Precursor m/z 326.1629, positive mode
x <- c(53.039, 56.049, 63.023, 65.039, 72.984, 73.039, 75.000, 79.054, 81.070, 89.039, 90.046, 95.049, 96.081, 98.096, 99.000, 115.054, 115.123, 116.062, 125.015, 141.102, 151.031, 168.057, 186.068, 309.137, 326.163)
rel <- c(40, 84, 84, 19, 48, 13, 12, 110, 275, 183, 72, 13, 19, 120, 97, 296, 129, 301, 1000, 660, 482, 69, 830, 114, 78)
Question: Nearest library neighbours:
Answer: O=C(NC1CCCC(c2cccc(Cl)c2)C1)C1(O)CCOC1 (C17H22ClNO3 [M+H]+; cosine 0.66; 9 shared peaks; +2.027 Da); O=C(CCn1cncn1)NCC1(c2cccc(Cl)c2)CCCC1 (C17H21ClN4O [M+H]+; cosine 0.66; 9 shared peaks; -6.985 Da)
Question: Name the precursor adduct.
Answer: [M+H]+
Question: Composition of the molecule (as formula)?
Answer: C16H24ClN3O2
Question: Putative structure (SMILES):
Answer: NC1CCCC1CNC(=O)NCC(CO)c1ccc(Cl)cc1
Question: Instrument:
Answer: Orbitrap ID-X, MSn scans merged into one pseudo-MS2
Question: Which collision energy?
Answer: merged NCE 20/30/40/60
